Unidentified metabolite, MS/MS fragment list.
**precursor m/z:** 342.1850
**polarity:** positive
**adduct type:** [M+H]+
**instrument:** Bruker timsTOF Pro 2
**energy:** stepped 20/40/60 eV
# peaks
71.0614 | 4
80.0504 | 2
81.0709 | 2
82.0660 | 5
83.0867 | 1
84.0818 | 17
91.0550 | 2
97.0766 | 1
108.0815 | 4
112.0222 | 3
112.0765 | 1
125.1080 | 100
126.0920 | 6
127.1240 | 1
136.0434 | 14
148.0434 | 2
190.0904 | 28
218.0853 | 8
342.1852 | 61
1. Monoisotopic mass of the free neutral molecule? 341.1773
2. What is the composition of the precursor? C16H28N3O3S+
3. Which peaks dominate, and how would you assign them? 190.0904 C8H16NO2S+, 125.1080 C7H13N2+, 84.0818 C5H10N+
4. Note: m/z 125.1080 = C7H13N2+
5. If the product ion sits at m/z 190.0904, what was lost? C8H12N2O
6. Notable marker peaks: 84.0818 = tetrahydropyridinium (piperidine type)
7. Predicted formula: C16H27N3O3S
8. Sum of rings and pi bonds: 5
9. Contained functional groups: sulfonamide; piperidine
10. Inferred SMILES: C1CCCCC1c1noc(C2CCN(S(=O)(=O)CCC)CC2)n1
